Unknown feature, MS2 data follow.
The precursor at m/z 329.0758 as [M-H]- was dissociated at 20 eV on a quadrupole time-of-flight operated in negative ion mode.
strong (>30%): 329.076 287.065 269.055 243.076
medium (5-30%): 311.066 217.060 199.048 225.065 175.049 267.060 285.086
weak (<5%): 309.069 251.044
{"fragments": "311.066 C14H10F3N2O3-, 287.065 C12H10F3N2O3-, 269.055 C12H8F3N2O2-, 243.076 C11H10F3N2O-, 217.060 C9H8F3N2O-", "formula": "C14H13F3N2O4", "rdbe": "8", "smiles": "CC(=O)Nc1ccc(C(F)(F)F)cc1NC(=O)C1CC1C(=O)O"}
